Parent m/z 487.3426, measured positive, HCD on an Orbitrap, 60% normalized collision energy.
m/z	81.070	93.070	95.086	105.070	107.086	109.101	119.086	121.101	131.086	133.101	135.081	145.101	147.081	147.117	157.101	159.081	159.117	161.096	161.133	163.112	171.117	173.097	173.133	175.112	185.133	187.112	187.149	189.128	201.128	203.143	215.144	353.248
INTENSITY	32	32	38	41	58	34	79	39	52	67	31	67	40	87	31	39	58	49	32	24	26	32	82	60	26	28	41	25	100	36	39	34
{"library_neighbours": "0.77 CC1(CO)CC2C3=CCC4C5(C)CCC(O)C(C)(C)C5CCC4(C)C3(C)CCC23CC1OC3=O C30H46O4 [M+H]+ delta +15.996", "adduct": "[M+H]+", "neutral_mass": "486.3345", "formula": "C30H46O5", "fragments": "201.128 C14H17O+; 175.112 C12H15O+; 173.133 C13H17+; 159.117 C12H15+; 147.117 C11H15+; 145.101 C11H13+; 133.101 C10H13+; 119.086 C9H11+", "smiles": "CC(CC(O)C(O)C(C)(C)O)C1=C2C=CC3C4(C)CCC(=O)C(C)(C)C4CCC3(C)C2(C)CC1=O", "name": "11-Anhydro-16-oxoalisol A"}
